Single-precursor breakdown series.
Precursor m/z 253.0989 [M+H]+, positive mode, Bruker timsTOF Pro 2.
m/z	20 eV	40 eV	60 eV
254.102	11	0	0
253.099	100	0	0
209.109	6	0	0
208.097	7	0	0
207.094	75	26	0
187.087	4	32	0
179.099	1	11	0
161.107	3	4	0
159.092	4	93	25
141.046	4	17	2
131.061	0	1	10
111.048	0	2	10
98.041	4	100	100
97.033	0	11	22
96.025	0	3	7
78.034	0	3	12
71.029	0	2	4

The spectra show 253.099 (C12H14FN2O3+) as the strongest signal at low energy, with 98.041 (C5H5FN+) taking its place at high energy.
- What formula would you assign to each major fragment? 207.094 C11H12FN2O+; 179.099 C10H12FN2+; 159.092 C10H11N2+; 141.046 C6H6FN2O+; 98.041 C5H5FN+; 97.033 C5H4FN+; 78.034 C5H4N+
- Write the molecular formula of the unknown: C12H13FN2O3
- Which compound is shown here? 1-(3-fluoropyridine-4-amido)cyclopentane-1-carboxylic acid
- Which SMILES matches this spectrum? O=C(NC1(C(=O)O)CCCC1)c1ccncc1F
